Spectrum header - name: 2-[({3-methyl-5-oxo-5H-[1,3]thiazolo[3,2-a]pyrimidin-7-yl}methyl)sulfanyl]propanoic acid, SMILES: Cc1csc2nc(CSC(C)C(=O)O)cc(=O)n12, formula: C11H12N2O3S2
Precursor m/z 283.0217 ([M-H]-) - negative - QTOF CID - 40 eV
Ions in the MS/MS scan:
65.0138, 3 | 110.0078, 2 | 113.0176, 19 | 125.0177, 2 (C5H5N2S-) | 137.0172, 100 (C6H5N2S-) | 138.0024, 4 | 179.0291, 14 (C8H7N2OS-)
